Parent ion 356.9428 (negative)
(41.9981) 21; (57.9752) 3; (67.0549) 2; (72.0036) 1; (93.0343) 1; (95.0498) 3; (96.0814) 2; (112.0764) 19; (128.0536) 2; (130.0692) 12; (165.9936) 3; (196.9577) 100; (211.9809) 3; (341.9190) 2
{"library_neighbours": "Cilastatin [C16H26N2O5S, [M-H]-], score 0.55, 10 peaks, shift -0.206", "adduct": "[M-H]-", "formula": "C14H9Cl3N2OS", "instrument": "Orbitrap ID-X", "collision_energy": "NCE 60"}
